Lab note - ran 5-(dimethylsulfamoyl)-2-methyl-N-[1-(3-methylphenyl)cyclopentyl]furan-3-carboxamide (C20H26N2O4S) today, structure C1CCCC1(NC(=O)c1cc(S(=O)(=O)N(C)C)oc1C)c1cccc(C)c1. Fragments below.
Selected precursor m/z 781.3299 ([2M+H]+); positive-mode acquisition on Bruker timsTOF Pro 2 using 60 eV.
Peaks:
105.0706:10 "C8H9+",
159.1177:100 "C12H15+",
233.0600:60
